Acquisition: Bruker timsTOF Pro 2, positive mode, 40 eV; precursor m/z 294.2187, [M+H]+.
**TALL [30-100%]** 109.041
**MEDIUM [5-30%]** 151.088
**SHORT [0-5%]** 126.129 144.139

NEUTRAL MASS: 293.2103
CANDIDATE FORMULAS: C9H27N9S (+1.4 ppm), C14H32NO3P (-1.9 ppm), C16H27N3O2 (+3.7 ppm), C9H24FN9O (+9.0 ppm); 10 CHNOPSFCl formulas within 10 ppm
FORMULA: C16H27N3O2
FRAGMENTS: 151.088 C8H11N2O+, 109.041 C5H5N2O+
SMILES: CCCC1(CO)CCN(C(=O)c2cnn(C(C)C)c2C)C1
NAME: {1-[5-methyl-1-(propan-2-yl)-1H-pyrazole-4-carbonyl]-3-propylpyrrolidin-3-yl}methanol
